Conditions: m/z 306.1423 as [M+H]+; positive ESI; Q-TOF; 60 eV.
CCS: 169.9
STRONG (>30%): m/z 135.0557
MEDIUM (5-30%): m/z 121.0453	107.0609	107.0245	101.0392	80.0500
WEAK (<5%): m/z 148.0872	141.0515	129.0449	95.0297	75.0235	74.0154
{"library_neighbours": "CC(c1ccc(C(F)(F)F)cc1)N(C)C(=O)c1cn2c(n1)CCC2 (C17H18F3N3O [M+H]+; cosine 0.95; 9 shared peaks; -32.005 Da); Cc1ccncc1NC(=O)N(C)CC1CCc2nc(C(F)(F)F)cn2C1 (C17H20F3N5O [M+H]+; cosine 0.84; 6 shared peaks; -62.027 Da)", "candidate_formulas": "C15H22ClF2NO (-2.5 ppm), C16H17F2N3O (+3.5 ppm), C11H23F3NO3P (-5.7 ppm), C11H20FN5O2S (+9.3 ppm); 26 CHNOPSFCl formulas within 10 ppm", "formula": "C16H17F2N3O", "fragments": "135.0557 C7H7N2O+; 121.0453 C8H6F+; 107.0609 C6H7N2+; 107.0245 C5H3N2O+", "smiles": "CC(c1cc(F)ccc1F)N(C)C(=O)c1cn2c(n1)CCC2"}
